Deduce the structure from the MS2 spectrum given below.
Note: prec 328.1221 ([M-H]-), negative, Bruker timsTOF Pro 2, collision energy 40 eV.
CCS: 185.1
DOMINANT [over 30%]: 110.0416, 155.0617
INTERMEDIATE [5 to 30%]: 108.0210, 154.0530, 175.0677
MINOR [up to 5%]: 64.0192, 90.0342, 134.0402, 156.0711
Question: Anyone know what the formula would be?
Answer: C16H16FN5O2
Question: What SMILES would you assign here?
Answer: Cc1c(C(=O)Nc2cnn(CCO)c2)cnn1-c1ccccc1F
Question: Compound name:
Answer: 1-(2-fluorophenyl)-N-[1-(2-hydroxyethyl)-1H-pyrazol-4-yl]-5-methyl-1H-pyrazole-4-carboxamide
